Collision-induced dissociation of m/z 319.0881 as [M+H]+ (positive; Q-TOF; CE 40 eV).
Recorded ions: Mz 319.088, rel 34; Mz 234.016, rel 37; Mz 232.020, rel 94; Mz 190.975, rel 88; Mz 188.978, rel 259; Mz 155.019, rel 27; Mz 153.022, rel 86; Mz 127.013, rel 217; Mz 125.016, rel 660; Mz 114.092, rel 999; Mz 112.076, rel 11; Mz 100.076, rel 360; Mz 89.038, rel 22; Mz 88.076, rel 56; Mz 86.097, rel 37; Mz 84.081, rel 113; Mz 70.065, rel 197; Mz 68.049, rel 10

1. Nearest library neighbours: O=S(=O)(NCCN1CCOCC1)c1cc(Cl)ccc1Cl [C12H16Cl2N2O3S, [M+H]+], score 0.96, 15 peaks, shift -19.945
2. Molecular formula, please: C13H19ClN2O3S
3. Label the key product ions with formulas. 188.978 C7H6ClO2S+, 125.016 C7H6Cl+, 114.092 C6H12NO+, 100.076 C5H10NO+, 70.065 C4H8N+
4. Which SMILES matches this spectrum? c1c(S(=O)(=O)NCCN2CCOCC2)ccc(Cl)c1C
